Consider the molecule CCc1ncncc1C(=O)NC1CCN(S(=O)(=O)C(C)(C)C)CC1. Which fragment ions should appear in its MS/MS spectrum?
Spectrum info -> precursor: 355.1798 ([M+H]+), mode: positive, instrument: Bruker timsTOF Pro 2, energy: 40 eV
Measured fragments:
135.0561 100 C7H7N2O+
84.0818 48 C5H10N+
82.0663 20 C5H8N+
130.0330 19 C5H8NOS+
235.1561 19 C12H19N4O+
154.0984 18
112.0220 18
101.1080 14 C5H13N2+
137.0714 11 C7H9N2O+
152.0825 11 C7H10N3O+
80.0504 6 C5H6N+
147.0593 5 C5H11N2OS+
218.1292 5 C12H16N3O+
107.0612 4 C6H7N2+
108.0450 4 C6H6NO+
110.0609 3 C6H8NO+
